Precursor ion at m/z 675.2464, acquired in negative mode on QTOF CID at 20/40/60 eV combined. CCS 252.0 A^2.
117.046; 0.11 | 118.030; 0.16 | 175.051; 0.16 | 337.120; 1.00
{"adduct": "[2M-H]-", "formula": "C19H18N2O4", "fragments": "337.120 C19H17N2O4-; 175.051 C9H7N2O2-; 118.030 C7H4NO-", "groups": "carboxylic acid; amide; nitrile; benzene ring", "smiles": "Cc1ccc(C(CC(=O)O)NC(=O)COc2ccc(C#N)cc2)cc1"}
